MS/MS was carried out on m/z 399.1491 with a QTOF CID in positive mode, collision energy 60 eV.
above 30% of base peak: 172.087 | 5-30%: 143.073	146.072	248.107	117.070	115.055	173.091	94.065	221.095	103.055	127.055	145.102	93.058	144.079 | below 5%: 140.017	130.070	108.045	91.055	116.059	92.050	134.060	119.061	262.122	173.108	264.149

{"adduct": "[M+H]+", "formula": "C20H22N4O3S", "smiles": "CCCc1ccc(-c2cc(NS(=O)(=O)c3ccc(NC(C)=O)cc3)[nH]n2)cc1"}
